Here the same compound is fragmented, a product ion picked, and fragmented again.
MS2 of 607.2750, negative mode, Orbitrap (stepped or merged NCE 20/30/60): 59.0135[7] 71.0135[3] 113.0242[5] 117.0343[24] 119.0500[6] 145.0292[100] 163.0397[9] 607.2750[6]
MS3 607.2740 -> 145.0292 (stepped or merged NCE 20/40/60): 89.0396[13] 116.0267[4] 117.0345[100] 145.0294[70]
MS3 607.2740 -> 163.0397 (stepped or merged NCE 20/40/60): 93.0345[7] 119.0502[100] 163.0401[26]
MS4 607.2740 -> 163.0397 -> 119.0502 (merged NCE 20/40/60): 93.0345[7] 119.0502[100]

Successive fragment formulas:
C31H43O12- -(C22H38O10)-> C9H5O2-
C31H43O12- -(C22H36O9)-> C9H7O3- -(CO2)-> C8H7O-
Adduct	[M-H]-
Formula	C31H44O12
Class	Terpene glycosides
Name	ligurobustoside C
Smiles	CC(C)=CCCC(C)=CCOC1OC(CO)C(OC(=O)C=Cc2ccc(O)cc2)C(OC2OC(C)C(O)C(O)C2O)C1O
